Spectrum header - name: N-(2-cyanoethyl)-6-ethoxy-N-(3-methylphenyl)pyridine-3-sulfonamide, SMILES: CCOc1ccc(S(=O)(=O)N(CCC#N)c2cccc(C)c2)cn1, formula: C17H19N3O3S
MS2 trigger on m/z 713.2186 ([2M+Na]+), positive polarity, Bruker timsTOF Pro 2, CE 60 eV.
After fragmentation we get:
above 30% of base peak: m/z 120.0814
5-30%: m/z 186.0209
Ion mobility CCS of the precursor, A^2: 245.5
